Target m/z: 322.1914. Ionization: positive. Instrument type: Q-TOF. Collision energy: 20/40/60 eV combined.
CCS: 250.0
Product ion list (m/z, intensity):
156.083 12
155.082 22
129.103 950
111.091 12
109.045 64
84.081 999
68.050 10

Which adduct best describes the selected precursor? [M+H]+. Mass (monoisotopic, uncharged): 321.1853. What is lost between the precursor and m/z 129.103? C11H12FNO. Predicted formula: C17H24FN3O2. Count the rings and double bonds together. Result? 7. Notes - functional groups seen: lactam; urea; benzene ring; aryl fluoride. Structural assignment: CC(C)(CNC(=O)NC1CCCCNC1=O)c1ccc(F)cc1.
